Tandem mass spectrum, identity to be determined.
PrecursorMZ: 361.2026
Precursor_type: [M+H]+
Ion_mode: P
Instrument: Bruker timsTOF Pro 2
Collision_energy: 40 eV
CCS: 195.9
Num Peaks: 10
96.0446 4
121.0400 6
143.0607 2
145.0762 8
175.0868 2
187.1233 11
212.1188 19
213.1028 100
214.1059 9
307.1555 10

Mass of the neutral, [M+H]+ basis: 361.2026 - 1.0073 = 360.1953 Da
Exam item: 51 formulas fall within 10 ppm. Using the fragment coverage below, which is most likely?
C22H24N4O +0.9 ppm, 95%
C12H22F2N10O +2.0 ppm, 94%
C19H25FN4O2 -2.3 ppm, 89%
C20H29N2O2P -3.7 ppm, 78%
C21H29ClN2O -4.2 ppm, 78%
Best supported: C22H24N4O, mass error +0.9 ppm, RDBE 13.
Top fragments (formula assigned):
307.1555 C18H19N4O+, loss of C4H6
213.1028 C13H13N2O+, loss of C9H12N2
212.1188 C13H14N3+, loss of C9H11NO
187.1233 C12H15N2+, loss of C10H10N2O
145.0762 C9H9N2+, loss of C13H16N2O
121.0400 C6H5N2O+, loss of C16H20N2
96.0446 C5H6NO+, loss of C17H19N3
Assign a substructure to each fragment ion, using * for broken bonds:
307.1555 *N(C(=O)c1cc(C(C)C)n(-c2ccccc2)n1)c1cccnc1
213.1028 *C(=O)c1cc(C(C)C)n(-c2ccccc2)n1
187.1233 *c1cc(C(C)C)n(-c2ccccc2)n1
145.0762 *N(CC1CC1)c1cccnc1
Solution: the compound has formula C22H24N4O and SMILES CC(C)c1cc(C(=O)N(CC2CC2)c2cccnc2)nn1-c1ccccc1.
